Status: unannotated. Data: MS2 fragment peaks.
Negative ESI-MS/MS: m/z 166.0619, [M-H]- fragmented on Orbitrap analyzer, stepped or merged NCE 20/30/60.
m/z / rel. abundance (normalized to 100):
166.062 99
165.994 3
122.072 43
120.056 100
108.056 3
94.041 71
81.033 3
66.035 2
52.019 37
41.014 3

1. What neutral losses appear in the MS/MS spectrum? CO2 (carbon dioxide) to 122.072; CH2O2 (formic acid (or H2O + CO)) to 120.056
2. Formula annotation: C7H9N3O2
3. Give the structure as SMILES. n12ncnc1CCCC2C(=O)O
